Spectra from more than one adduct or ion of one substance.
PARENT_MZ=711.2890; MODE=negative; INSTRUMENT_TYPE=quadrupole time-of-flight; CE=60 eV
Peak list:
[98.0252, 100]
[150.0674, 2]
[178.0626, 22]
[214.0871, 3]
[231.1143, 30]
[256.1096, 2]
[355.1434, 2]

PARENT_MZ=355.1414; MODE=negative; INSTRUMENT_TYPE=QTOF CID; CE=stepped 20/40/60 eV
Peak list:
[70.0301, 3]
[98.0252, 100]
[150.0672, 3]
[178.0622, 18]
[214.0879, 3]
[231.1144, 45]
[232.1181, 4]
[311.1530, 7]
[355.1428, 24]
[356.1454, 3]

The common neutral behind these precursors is 356.1481 from 711.2890 as [2M-H]-, 356.1487 from 355.1414 as [M-H]-.
Q: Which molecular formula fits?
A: C18H20N4O4
Q: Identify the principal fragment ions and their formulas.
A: from the [M-H]- precursor, 311.1530 C17H19N4O2-, 231.1144 C13H15N2O2-, 178.0622 C8H8N3O2-, 98.0252 C4H4NO2-, 70.0301 C3H4NO-
Q: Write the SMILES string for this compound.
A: C(=O)(O)Cn1ccc(NC(=O)C2CC(=O)N(c3ccc(CC)cc3)C2)n1
